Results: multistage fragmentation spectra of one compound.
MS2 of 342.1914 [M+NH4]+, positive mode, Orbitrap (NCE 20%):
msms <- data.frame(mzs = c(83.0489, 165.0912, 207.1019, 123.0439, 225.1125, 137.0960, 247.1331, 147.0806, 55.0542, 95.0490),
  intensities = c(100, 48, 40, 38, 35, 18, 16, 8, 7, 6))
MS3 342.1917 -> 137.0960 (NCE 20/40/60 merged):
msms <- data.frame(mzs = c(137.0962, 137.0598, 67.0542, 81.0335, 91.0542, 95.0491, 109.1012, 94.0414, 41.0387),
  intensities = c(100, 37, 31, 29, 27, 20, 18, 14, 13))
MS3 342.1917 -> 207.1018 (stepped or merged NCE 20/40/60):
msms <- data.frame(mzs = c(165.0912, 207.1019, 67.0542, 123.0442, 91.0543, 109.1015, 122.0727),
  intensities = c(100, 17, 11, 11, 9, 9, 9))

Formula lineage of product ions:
C17H28NO6+ -(C8H15NO5)-> C9H13O+
C17H28NO6+ -(C5H13NO3)-> C12H15O3+
What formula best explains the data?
C17H24O6
What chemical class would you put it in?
Prenol lipids / Monoterpenoids
State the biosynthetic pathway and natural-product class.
Terpenoids; Sesquiterpenoids; Germacrane sesquiterpenoids
Canonical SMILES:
CC=C(C)C(=O)OC1C=C(CO)C(=O)C(OC(C)=O)C1C(C)C
Which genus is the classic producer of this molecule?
Sphaeranthus
